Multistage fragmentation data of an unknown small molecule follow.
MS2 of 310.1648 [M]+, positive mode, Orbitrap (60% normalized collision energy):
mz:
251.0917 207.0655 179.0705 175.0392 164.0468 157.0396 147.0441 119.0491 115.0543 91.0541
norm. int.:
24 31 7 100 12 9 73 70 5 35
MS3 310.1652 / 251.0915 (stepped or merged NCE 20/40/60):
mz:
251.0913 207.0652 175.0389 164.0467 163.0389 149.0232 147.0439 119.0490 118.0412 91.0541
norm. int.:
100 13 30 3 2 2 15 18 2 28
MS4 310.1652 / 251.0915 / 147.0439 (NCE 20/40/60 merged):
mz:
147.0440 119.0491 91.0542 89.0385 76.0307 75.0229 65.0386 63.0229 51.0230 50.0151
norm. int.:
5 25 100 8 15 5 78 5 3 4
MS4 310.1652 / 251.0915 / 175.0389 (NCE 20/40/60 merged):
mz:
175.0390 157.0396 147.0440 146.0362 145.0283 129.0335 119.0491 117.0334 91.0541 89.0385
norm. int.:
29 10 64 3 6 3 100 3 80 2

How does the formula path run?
C16H24NO5+, minus C3H9N gives C13H15O5+, minus C4H8O3 gives C9H7O2+
C16H24NO5+, minus C3H9N gives C13H15O5+, minus C3H8O2 gives C10H7O3+
- Based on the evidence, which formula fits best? C16H24NO5+
- Biosynthesis-based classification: Shikimates and Phenylpropanoids; Phenylpropanoids (C6-C3)
- Compound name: sinapine iodide
- Translate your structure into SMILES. c1(O)c(OC)cc(C=CC(=O)OCC[N+](C)(C)C)cc1OC
